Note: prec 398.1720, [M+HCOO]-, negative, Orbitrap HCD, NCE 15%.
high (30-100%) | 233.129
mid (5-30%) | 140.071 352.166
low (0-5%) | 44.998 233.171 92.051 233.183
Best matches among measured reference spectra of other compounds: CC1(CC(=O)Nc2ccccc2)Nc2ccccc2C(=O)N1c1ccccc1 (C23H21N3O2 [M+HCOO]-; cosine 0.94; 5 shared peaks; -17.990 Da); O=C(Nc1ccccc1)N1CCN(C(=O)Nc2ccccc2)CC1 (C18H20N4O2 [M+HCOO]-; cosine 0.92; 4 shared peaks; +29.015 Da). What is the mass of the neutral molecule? 353.1739. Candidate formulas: C20H23N3O3 (-0.4 ppm), C11H25FN7O3P (-0.7 ppm), C14H24N7O2P (+2.5 ppm), C13H20FN9O2 (+4.0 ppm); 22 CHNOPSFCl formulas within 5 ppm. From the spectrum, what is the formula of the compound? C20H23N3O3. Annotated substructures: urea; carbamate; benzene ring. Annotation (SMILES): O=C(Nc1ccccc1)NC1CCCC(OC(=O)Nc2ccccc2)C1.
